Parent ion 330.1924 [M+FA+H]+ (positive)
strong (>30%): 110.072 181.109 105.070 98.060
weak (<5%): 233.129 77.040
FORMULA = C15H25NO4
SMILES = O=C(CCOC1CCOCC1)N1CCC(O)(C2CC2)C1
INSTRUMENT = Bruker timsTOF Pro 2
COLLISION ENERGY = 40 eV
CCS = 182.3
